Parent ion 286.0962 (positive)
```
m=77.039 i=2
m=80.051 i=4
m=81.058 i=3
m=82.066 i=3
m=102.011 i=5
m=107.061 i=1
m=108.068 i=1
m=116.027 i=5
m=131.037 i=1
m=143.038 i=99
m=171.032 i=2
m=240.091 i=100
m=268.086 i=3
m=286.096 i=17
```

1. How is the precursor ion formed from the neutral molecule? [M+H]+
2. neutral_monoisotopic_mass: 285.0880
3. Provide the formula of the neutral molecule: C12H16ClN3O3
4. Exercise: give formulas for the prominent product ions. 240.091 C11H15ClN3O+, 143.038 C6H8ClN2+, 80.051 C5H6N+
5. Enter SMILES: Cc1nn(CC(=O)NC2(C(=O)O)CCC2)c(C)c1Cl
6. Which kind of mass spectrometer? Bruker timsTOF Pro 2
7. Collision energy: stepped 20/40/60 eV
8. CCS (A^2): 163.0
